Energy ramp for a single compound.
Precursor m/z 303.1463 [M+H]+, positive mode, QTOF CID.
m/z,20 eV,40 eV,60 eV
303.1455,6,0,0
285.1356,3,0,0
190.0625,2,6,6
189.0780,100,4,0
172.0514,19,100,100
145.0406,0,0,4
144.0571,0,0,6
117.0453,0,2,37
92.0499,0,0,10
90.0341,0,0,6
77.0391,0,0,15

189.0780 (C9H9N4O+) is most intense at low collision energy but is overtaken by 172.0514 (C9H6N3O+) at high collision energy.
formula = C15H18N4O3
smiles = O=C(NC1(CO)CCOCC1)c1ncn(-c2ccccc2)n1
